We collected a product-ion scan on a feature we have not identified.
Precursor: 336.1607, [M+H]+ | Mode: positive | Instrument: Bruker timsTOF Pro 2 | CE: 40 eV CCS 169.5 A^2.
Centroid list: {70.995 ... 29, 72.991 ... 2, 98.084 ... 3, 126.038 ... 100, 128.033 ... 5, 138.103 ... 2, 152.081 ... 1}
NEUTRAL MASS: 335.1528
PRECURSOR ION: C14H22N7OS+
FRAGMENTS: 126.038 C6H8NS+
FORMULA: C14H21N7OS
RDBE: 8
GROUPS: amide, tertiary amine, thiazole
SMILES: c1nnnn1CC(=O)N1CCCN(Cc2csc(CC)n2)CC1
